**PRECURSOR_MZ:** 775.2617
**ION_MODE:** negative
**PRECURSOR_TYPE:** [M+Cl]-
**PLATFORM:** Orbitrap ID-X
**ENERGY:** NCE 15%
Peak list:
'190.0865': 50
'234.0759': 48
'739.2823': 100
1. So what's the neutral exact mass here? 740.2914
2. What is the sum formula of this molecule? C37H48N4O8S2
3. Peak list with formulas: 739.2823 C37H47N4O8S2-, 190.0865 C11H12NO2-
4. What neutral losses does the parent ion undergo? ClH (hydrogen chloride) to 739.2823
5. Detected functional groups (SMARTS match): carboxylic acid; amide; phenol; aniline nitrogen; sulfonamide; thioether; benzene ring
6. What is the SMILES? CCCCC1(CCCC)CN(c2ccccc2)c2cc(SC)c(OCC(=O)NC(C(=O)NC(CC)C(=O)O)c3ccc(O)cc3)cc2S(=O)(=O)N1
7. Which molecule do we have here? Odevixibat
